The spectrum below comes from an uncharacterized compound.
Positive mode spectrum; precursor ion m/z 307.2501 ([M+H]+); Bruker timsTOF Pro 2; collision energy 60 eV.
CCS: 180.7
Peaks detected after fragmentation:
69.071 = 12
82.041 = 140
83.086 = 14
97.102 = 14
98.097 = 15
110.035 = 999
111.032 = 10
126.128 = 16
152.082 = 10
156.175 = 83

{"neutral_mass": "306.2420", "precursor_ion": "C17H31N4O+", "fragments": "156.175 C10H22N+; 110.035 C4H4N3O+; 82.041 C3H4N3+", "formula": "C17H30N4O", "rdbe": "5", "groups": "urea, pyrazole", "smiles": "CCC1(CC)CCCN(C(=O)Nc2ccn(C(C)C)n2)CC1"}
